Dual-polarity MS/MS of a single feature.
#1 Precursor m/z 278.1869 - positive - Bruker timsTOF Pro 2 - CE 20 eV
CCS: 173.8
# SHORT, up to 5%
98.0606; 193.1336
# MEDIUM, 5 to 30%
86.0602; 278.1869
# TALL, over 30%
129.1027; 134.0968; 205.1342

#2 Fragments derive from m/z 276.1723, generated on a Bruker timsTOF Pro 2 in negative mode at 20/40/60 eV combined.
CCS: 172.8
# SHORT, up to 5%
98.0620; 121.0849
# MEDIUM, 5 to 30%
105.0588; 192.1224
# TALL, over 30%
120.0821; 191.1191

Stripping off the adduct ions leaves 277.1796 from 278.1869 as [M+H]+, 277.1796 from 276.1723 as [M-H]-.
Q: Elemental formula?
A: C15H23N3O2
Q: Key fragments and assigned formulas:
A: from the [M-H]- precursor, 191.1191 C11H15N2O-, 120.0821 C8H10N-, 105.0588 C7H7N-
Q: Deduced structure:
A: N(C)(CCC(=O)NC)CC(=O)Nc1cccc(CC)c1
Q: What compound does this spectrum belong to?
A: 3-({[(3-ethylphenyl)carbamoyl]methyl}(methyl)amino)-N-methylpropanamide
